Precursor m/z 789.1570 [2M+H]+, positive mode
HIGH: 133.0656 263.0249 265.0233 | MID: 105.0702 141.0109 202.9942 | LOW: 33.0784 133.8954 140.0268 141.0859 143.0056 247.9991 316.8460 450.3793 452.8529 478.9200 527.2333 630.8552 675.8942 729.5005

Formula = C18H19ClN2O4S
Fragments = 263.0249 C9H12ClN2O3S+; 133.0656 C9H9O+; 105.0702 C8H9+
Smiles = CC1Oc2ccccc2C1NC(=O)NCc1ccc(S(C)(=O)=O)c(Cl)c1
Instrument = Bruker timsTOF Pro 2
Collision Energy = 60 eV
Ccs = 287.4
